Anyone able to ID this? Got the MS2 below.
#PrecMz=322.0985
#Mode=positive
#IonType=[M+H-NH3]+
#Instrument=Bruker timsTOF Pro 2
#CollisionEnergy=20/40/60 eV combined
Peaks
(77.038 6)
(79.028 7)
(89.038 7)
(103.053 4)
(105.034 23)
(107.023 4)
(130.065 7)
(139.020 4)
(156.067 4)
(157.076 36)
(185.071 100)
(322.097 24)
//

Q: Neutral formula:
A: C18H15FN4O2
Q: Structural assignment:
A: NC(=O)c1ccc(NC(=O)c2ccc(Cn3cccn3)cc2)cc1F
